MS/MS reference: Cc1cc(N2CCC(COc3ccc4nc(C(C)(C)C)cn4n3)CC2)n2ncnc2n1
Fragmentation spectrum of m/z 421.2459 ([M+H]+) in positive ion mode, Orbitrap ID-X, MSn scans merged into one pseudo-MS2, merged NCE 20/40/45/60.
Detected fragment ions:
41.0386 5
69.0698 6
79.0541 3
81.0698 5
108.0555 3
109.0507 21
150.0773 8
162.0773 32
192.1132 6
202.1088 2
230.1402 100
421.2455 54
